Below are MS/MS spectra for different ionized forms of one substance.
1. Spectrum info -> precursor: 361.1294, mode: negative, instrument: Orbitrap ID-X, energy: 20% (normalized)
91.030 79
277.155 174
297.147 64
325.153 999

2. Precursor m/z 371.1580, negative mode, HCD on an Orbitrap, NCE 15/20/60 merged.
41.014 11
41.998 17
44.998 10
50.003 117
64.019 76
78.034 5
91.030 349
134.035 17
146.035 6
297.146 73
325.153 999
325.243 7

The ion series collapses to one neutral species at 326.1600 from 361.1294 as [M+Cl]-, 326.1598 from 371.1580 as [M+HCOO]-.
1. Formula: C15H18N8O
2. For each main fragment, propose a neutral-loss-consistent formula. from the [M+Cl]- precursor, 325.153 C15H17N8O-; 91.030 C5H3N2-
3. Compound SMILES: CN1CC(NC(=O)c2ccn3nnnc3c2)C(c2cncn2C)C1
